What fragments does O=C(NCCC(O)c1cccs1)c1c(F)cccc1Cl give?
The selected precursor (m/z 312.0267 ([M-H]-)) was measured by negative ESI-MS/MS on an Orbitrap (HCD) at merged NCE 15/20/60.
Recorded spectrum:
Peak	Peak m/z	RelativeIntensity	Ion
1	44.0137	1.000	CH2NO-
2	41.9980	0.965	CNO-
3	125.0060	0.648	C6H5OS-
4	82.9955	0.619	C4H3S-
5	128.9906	0.355	C6H3ClF-
6	312.0257	0.292	C14H12ClFNO2S-
7	182.0272	0.289	C8H8NO2S-
8	126.9950	0.109
9	126.0012	0.061
10	41.0028	0.050	C2HO-
11	171.9962	0.042
